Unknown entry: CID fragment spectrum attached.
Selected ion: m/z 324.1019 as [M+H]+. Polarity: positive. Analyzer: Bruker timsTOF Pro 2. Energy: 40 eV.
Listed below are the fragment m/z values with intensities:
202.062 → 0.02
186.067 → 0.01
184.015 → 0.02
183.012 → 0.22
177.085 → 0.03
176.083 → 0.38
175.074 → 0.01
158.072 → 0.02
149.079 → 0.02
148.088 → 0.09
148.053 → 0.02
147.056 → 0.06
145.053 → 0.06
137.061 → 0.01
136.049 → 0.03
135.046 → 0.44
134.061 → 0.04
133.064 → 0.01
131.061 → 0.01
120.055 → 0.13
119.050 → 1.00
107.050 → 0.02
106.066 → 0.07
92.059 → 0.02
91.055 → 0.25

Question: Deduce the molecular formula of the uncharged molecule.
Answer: C14H17N3O4S
Question: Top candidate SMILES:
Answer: CC(C)(C)c1nc(NS(=O)(=O)c2ccc3c(c2)CCO3)no1
